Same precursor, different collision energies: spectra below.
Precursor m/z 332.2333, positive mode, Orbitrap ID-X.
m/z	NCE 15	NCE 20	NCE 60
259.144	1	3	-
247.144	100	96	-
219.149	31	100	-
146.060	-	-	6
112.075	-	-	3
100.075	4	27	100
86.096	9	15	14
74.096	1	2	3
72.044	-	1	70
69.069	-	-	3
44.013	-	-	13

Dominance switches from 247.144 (C14H19N2O2+) to 100.075 (C5H10NO+) across the collision energy range.
Question: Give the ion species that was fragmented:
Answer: [M+H]+
Question: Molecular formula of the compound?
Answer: C19H29N3O2
Question: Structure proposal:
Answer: CCN(CC)C(=O)NC(Cc1ccccc1)C(=O)N1CCCCC1
